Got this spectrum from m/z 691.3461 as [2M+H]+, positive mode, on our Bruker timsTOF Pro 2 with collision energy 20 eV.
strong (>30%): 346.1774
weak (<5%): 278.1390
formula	C19H19N7
precursor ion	C38H39N14+
fragments	346.1774 C19H20N7+
smiles	c1cccc(CNc2ncnc3c2ncn3C2CC2)c1Cn1ccnc1
name	9-cyclopropyl-N-({2-[(1H-imidazol-1-yl)methyl]phenyl}methyl)-9H-purin-6-amine
